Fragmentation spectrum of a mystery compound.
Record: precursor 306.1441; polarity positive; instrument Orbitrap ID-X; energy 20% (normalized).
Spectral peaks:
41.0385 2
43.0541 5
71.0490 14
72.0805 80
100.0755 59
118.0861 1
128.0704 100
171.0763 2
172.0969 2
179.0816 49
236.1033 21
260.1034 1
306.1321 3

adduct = [M+H]+
formula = C15H19N3O4
smiles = COc1ccc(-c2noc(CNC(=O)C(C)C)n2)cc1OC
